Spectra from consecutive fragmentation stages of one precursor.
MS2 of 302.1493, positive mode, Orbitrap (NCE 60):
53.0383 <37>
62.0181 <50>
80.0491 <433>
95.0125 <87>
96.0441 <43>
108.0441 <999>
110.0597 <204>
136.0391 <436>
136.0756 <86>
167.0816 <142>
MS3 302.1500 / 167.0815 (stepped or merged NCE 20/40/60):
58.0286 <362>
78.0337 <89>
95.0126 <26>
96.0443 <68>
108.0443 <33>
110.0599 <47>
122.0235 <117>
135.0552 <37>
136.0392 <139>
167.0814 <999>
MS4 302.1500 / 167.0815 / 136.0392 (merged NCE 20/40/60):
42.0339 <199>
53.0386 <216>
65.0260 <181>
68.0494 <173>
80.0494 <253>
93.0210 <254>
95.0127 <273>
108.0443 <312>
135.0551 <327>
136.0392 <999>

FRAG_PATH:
C16H20N3O3+, minus C8H9NO gives C8H11N2O2+, minus CH5N gives C7H6NO2+
{"adduct": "[M+H]+", "formula": "C16H19N3O3", "smiles": "CCOc1ncccc1CN(C)C(=O)c1ccc(OC)nc1", "name": "N-[(2-ETHOXYPYRIDIN-3-YL)METHYL]-6-METHOXY-N-METHYLPYRIDINE-3-CARBOXAMIDE"}
